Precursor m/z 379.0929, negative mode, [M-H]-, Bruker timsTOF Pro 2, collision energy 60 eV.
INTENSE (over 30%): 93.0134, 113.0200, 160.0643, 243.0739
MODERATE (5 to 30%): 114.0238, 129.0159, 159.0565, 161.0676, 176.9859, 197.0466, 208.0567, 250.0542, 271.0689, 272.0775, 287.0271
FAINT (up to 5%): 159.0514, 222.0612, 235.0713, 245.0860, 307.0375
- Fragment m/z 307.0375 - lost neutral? C4H8O
- Which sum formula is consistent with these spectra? C18H18F2N2O3S
- How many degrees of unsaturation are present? 10
- Enter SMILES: CCCN1C(=O)CCc2cc(NS(=O)(=O)c3cc(F)ccc3F)ccc21
